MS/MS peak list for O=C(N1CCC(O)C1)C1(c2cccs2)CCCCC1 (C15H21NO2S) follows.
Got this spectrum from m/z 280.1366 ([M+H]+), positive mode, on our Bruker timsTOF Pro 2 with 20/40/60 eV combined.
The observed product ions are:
intense (> 30 %): 97.011 [C5H5S+]; 165.074 [C10H13S+]; 280.137 [C15H22NO2S+]
moderate (5–30 %): 81.070 [C6H9+]; 114.056 [C5H8NO2+]; 123.027 [C7H7S+]
faint (≤ 5 %): 70.065 [C4H8N+]; 79.055 [C6H7+]; 86.024 [C3H4NO2+]; 88.076 [C4H10NO+]; 196.133 [C11H18NO2+]
